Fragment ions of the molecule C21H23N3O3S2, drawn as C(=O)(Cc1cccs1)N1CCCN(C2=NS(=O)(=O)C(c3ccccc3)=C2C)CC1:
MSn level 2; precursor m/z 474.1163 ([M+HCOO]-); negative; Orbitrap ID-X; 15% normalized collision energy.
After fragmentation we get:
- > 30 %: 44.9976 / 364.1478 [C21H22N3OS-]
- 5–30 %: 428.1099 [C21H22N3O3S2-]
- ≤ 5 %: 238.0685 / 240.1493 / 366.1639 [C21H24N3OS-]
